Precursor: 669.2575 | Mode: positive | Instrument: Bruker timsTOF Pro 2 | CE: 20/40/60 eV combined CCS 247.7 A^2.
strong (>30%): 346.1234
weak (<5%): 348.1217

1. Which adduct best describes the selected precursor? [2M+Na]+
2. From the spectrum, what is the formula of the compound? C12H25N3O3S2
3. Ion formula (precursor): C24H50N6NaO6S4+
